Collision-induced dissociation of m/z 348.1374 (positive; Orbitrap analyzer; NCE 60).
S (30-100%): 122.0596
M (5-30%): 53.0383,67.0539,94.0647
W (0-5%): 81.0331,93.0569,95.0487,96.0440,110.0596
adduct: [M+H]+
formula: C17H21N3O3S
groups: methoxy, tertiary amine, sulfonamide, benzene ring, pyridine, pyrrolidine
smiles: COc1ccc(CN2CCC(NS(=O)(=O)c3ccccc3)C2)cn1
name: N-{1-[(6-METHOXYPYRIDIN-3-YL)METHYL]PYRROLIDIN-3-YL}BENZENESULFONAMIDE
